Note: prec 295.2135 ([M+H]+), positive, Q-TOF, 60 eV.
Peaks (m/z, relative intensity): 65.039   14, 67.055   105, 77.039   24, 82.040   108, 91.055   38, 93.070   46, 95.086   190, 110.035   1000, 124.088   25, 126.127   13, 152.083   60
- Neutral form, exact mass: 294.2056
- Peak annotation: 110.035 C4H4N3O+, 95.086 C7H11+, 82.040 C3H4N3+
- Molecular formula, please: C15H26N4O2
- Unsaturation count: 5
- Canonical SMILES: CCCn1cc(NC(=O)N(C)CC2CCCCC2O)cn1
- Putative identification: 1-[(2-hydroxycyclohexyl)methyl]-1-methyl-3-(1-propyl-1H-pyrazol-4-yl)urea
